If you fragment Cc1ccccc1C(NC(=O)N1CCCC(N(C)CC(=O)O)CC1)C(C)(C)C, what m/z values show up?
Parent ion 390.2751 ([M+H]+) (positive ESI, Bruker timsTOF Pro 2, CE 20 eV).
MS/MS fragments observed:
tall, over 30%: 230.150 [C10H20N3O3+] 301.228 [C19H29N2O+] 390.276 [C22H36N3O3+]
medium, 5 to 30%: 98.097 [C6H12N+] 105.070 [C8H9+] 141.103 [C7H13N2O+] 161.133 [C12H17+]
short, up to 5%: 119.086
CCS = 197.2
